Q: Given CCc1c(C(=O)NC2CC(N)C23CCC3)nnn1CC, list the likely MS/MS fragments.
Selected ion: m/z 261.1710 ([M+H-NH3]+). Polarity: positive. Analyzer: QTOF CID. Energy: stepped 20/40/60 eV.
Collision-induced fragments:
strong (>30%): 152.0827 84.0812 261.1719
medium (5-30%): 96.0812 169.1092 91.0549 93.0702 77.0390 120.0812
weak (<5%): 188.1073 124.0762 205.1700 110.0971 233.1656 160.1125 108.0810 170.0936 204.1255 126.0919
Collision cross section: 159.5
